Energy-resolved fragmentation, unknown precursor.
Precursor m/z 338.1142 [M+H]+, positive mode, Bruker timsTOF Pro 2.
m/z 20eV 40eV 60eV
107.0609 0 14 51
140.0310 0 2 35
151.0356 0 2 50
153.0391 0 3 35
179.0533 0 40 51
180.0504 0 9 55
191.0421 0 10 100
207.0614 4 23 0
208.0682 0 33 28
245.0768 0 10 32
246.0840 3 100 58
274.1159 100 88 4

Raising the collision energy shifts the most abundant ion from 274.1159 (C15H14F2N3+) to 191.0421 (C10H5F2N2+).
FRAGMENTS	274.1159 C15H14F2N3+; 246.0840 C13H10F2N3+; 208.0682 C10H8F2N3+; 191.0421 C10H5F2N2+
FORMULA	C16H17F2N3OS
SMILES	CS(=O)C1(CNc2ccc(-c3c(F)cccc3F)nn2)CCC1
